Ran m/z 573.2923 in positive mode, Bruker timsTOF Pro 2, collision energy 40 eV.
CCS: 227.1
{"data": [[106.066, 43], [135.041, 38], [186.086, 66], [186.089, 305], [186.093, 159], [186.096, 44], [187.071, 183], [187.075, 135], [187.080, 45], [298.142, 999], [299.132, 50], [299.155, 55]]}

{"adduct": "[2M+Na]+", "neutral_mass": "275.1521", "formula": "C16H21NO3", "precursor_ion": "C32H42N2NaO6+", "fragments": "298.142 C16H21NNaO3+, 186.089 C10H13NNaO+, 135.041 C6H8NaO2+", "smiles": "CC(Cc1ccccc1)C(=O)NC(C)(C(=O)O)C1CC1", "name": "2-(2-benzylpropanamido)-2-cyclopropylpropanoic acid"}
